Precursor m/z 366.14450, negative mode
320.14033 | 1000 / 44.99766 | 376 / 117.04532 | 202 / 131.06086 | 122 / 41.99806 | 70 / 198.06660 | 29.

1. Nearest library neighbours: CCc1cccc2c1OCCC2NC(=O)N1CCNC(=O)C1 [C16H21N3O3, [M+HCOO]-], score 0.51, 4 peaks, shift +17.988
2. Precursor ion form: [M+HCOO]-
3. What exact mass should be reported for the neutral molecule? 321.1477
4. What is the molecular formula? C19H19N3O2
5. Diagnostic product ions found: 41.99806 = cyanate
6. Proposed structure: O=C(Cn1cnc2ccccc21)NCC1Cc2ccccc2CO1
7. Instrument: Orbitrap ID-X
8. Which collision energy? NCE 15/20/60 merged
